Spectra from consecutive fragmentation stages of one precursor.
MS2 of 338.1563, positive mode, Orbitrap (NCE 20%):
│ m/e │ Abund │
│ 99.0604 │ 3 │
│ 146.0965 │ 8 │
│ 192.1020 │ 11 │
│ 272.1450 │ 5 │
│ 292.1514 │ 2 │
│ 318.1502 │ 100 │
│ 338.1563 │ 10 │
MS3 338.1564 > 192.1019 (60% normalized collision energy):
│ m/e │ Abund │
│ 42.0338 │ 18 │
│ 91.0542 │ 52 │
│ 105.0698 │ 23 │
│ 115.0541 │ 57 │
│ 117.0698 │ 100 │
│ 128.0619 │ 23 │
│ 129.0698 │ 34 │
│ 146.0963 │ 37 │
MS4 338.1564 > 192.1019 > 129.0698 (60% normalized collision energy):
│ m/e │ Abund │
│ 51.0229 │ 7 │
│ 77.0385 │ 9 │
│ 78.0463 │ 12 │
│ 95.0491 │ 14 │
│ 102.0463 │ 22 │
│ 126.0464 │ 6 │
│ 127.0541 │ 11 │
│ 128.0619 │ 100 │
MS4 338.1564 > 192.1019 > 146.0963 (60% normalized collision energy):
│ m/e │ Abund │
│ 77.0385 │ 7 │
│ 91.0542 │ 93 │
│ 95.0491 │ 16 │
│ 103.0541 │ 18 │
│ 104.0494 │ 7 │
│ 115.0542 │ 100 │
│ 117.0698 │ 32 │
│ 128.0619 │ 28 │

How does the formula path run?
C18H22F2NO3+ -(C7H8F2O)-> C11H14NO2+ -(CH5NO2)-> C10H9+
C18H22F2NO3+ -(C7H8F2O)-> C11H14NO2+ -(CH2O2)-> C10H12N+
Q: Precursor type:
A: [M+H]+
Q: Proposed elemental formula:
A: C18H21F2NO3
Q: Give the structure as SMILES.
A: O=C(C1CCC(F)(F)CC1)N1CCC(C(=O)O)(c2ccccc2)C1
